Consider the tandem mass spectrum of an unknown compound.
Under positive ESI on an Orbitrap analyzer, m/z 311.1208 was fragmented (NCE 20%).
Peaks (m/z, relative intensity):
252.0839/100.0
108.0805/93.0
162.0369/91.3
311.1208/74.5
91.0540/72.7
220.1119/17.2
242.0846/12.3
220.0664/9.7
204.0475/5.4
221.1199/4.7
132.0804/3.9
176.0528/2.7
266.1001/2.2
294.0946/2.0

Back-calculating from [M+H]+, 311.1208 - 1.0073 yields a neutral mass of 310.1135 Da.
Tolerance 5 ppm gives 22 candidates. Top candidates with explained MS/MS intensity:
C8H16F2N8OS -0.2 ppm, 97%
C10H14N8O4 -0.9 ppm, 92%
C18H18N2OS -1.5 ppm, 97%
C12H17F3N2O4 -1.7 ppm, 91%
C11H15FN8S +3.5 ppm, 92%
Rather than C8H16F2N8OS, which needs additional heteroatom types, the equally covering C18H18N2OS is selected (-1.5 ppm, RDBE 11).
Going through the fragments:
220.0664 C11H12N2OS+, loss of C7H7
204.0475 C11H10NOS+, loss of C7H9N
162.0369 C9H8NS+, loss of C9H11NO
108.0805 C7H10N+, loss of C11H9NOS
91.0540 C7H7+, loss of C11H12N2OS; benzyl/tropylium
Rough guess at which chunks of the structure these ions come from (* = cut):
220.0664 *NC(=O)CSc1cn(C)c2ccccc12
204.0475 *C(=O)CSc1cn(C)c2ccccc12
162.0369 *Sc1cn(C)c2ccccc12
108.0805 *NCc1ccccc1
Confirmed: Cn1cc(SCC(=O)NCc2ccccc2)c2ccccc21 (C18H18N2OS).
